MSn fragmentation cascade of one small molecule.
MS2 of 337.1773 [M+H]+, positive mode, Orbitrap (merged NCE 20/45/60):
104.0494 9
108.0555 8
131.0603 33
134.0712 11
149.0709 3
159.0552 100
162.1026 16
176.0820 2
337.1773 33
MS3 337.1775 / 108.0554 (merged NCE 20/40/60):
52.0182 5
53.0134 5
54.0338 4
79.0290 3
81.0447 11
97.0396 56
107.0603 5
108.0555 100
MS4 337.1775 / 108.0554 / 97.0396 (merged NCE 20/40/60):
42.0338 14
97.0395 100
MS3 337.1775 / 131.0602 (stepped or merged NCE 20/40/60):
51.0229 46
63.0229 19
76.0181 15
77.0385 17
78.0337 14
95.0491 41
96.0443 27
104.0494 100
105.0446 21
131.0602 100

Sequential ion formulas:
C18H21N6O+, minus C13H15N3O gives C5H6N3+
C18H21N6O+, minus C10H14N4O gives C8H7N2+
Q: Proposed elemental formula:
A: C18H20N6O
Q: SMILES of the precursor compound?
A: Cc1cnc2cc(C(=O)NC3CCCN(c4ncccn4)C3)ccn12
